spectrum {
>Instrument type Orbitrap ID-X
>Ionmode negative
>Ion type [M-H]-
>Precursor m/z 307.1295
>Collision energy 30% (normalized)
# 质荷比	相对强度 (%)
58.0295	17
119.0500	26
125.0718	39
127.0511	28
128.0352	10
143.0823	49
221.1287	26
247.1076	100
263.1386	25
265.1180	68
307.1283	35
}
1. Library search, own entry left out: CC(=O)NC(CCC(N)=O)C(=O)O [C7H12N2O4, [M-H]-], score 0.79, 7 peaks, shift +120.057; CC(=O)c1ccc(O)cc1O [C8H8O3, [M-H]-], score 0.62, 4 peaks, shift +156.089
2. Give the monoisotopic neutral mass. 308.1372
3. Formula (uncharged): C15H20N2O5
4. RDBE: 7
5. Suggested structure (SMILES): CC(=O)NC(CCC(=O)O)C(=O)NCCc1ccc(O)cc1
